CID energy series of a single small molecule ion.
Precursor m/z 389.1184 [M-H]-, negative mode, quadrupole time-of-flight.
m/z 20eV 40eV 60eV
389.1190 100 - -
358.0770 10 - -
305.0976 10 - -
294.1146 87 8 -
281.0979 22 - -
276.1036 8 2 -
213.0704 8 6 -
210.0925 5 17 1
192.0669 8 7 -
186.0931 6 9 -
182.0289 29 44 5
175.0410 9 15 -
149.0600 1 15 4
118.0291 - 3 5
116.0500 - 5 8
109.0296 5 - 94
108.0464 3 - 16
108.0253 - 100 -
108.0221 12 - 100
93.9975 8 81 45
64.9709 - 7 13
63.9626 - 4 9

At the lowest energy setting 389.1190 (C19H21N2O5S-) is the base peak; at the highest, 108.0221 (C6H4O2-) is.
Question: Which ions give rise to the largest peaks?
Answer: 294.1146 C18H16NO3-; 281.0979 C13H17N2O3S-; 210.0925 C14H12NO-; 182.0289 C8H8NO2S-; 175.0410 C10H7O3-; 149.0600 C9H9O2-; 109.0296 C6H5O2-; 108.0221 C6H4O2-
Question: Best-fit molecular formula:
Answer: C19H22N2O5S
Question: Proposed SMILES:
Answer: S(=O)(=O)(Cc1ccccc1CNC(=O)C1Oc2ccccc2OC1C)NC
